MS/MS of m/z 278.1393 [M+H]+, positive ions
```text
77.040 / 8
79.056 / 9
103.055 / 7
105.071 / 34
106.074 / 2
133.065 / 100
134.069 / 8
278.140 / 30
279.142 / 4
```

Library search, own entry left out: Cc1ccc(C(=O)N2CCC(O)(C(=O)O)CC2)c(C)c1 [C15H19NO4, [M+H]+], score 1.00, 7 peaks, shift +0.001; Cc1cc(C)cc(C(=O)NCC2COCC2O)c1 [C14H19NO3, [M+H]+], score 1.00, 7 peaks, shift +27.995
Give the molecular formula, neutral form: C15H19NO4
Formula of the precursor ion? C15H20NO4+
Write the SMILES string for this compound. Cc1ccc(C(=O)N2CCC(O)(C(=O)O)CC2)cc1C
Instrument: Bruker timsTOF Pro 2
CE: 20/40/60 eV combined
Collision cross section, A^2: 166.9
